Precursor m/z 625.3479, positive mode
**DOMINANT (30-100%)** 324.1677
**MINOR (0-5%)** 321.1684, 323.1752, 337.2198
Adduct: [2M+Na]+
Neutral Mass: 301.1790
Formula: C17H23N3O2
Fragments: 324.1677 C17H23N3NaO2+
Rdbe: 8
Instrument: Bruker timsTOF Pro 2
Collision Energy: 20 eV
Ccs: 242.0
